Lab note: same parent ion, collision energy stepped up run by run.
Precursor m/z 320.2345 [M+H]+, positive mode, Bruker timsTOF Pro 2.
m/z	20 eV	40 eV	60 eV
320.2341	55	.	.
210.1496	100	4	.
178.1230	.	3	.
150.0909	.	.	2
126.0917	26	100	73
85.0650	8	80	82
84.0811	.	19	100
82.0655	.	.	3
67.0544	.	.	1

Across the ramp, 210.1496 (C12H20NO2+) is the base peak at the low end and 84.0811 (C5H10N+) at the high end.
Which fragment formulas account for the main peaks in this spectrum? 210.1496 C12H20NO2+; 126.0917 C7H12NO+; 85.0650 C5H9O+; 84.0811 C5H10N+. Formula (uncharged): C18H29N3O2. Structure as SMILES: C(C)(C)c1nccn1CC1CCCN1C(=O)CC1(OC)CCC1.
